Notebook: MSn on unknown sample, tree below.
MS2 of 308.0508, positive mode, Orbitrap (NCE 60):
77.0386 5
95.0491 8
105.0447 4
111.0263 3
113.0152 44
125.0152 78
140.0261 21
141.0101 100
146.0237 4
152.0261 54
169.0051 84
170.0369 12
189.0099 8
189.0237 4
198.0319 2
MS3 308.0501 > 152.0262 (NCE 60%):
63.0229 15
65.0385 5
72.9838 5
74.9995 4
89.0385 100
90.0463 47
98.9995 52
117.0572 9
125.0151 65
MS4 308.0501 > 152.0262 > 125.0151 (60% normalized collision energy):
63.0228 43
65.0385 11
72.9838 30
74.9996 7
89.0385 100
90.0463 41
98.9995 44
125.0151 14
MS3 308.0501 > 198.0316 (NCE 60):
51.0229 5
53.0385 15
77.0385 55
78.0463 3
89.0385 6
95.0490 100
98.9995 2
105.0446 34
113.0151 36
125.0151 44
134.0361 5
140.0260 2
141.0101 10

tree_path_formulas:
C15H15ClNO2S+ -(C7H8O2S)-> C8H7ClN+ -(CHN)-> C7H6Cl+
C15H15ClNO2S+ -(C6H6S)-> C9H9ClNO2+
1. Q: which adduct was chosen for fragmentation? [M+H]+
2. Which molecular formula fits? C15H14ClNO2S
3. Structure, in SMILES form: O=C(O)C(c1ccccc1Cl)N1CCc2sccc2C1
4. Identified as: clopidogrel carboxylic acid
